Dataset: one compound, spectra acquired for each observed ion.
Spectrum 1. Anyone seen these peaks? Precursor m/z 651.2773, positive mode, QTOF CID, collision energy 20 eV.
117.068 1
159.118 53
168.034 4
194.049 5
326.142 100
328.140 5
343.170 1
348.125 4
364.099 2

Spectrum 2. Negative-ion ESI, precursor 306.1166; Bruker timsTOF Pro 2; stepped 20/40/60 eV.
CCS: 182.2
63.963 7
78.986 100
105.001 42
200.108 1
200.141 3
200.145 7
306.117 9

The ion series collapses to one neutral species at 325.1350 from 651.2773 as [2M+H]+, 325.1344 from 306.1166 as [M-H-H2O]-.
FORMULA	C16H23NO4S
FRAGMENTS	from the [2M+H]+ precursor, 326.142 C16H24NO4S+, 194.049 C6H12NO4S+, 168.034 C4H10NO4S+, 159.118 C12H15+
SMILES	C1CCCc2cc(C(C)NC(=O)CS(=O)(=O)CCO)ccc21
NAME	2-(2-hydroxyethanesulfonyl)-N-[1-(5,6,7,8-tetrahydronaphthalen-2-yl)ethyl]acetamide
